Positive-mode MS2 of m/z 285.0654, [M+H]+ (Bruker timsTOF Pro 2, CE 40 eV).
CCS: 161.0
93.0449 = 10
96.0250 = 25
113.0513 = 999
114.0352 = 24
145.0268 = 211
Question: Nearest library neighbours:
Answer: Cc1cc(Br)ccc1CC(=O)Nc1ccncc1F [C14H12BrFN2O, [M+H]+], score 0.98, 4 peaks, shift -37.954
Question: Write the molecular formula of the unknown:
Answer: C13H8F4N2O
Question: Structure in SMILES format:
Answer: O=C(Cc1cc(F)c(F)cc1F)Nc1ccncc1F
Question: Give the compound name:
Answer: N-(3-fluoropyridin-4-yl)-2-(2,4,5-trifluorophenyl)acetamide
